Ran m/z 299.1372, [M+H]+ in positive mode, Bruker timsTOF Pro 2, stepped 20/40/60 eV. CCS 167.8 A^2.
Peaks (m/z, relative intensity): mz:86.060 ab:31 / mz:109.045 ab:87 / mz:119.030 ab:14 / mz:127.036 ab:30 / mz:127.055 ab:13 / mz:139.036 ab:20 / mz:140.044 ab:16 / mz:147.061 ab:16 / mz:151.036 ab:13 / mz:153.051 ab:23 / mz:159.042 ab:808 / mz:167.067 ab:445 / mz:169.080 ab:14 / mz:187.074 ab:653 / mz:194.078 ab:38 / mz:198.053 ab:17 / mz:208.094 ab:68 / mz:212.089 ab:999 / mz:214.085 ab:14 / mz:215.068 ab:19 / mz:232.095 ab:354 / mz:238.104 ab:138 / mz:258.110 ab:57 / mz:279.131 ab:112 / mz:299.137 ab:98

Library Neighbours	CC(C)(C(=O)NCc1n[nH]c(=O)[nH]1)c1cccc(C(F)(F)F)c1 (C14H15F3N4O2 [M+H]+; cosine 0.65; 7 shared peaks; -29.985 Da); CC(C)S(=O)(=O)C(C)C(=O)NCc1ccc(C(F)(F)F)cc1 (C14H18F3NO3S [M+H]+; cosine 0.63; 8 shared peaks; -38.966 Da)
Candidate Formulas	C15H17F3N2O (+2.1 ppm), C9H22N4O5S (-3.9 ppm), C12H24ClFN2OS (+5.8 ppm), C8H14F4N8 (+7.3 ppm), C12H26O4S2 (+9.0 ppm); 34 CHNOPSFCl formulas within 10 ppm
Formula	C15H17F3N2O
Smiles	C(C)(C)(C(=O)NC(C)CC#N)c1cccc(C(F)(F)F)c1
